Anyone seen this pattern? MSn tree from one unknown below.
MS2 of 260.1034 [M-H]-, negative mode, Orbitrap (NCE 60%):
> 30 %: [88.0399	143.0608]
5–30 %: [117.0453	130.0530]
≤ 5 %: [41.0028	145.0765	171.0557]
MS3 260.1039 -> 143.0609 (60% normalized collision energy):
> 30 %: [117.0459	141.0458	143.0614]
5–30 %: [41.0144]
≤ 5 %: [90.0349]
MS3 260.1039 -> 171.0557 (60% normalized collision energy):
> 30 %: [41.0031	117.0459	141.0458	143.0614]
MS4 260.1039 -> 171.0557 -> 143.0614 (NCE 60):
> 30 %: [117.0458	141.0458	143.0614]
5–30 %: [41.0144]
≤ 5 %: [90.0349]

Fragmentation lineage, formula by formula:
C13H14N3O3- -(C4H7NO3)-> C9H7N2-
C13H14N3O3- -(C3H7NO2)-> C10H7N2O- -(CO)-> C9H7N2-
Question: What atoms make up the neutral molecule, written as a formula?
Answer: C13H15N3O3
Question: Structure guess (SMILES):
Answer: CC(NC(=O)CCc1nc2ccccc2[nH]1)C(=O)O
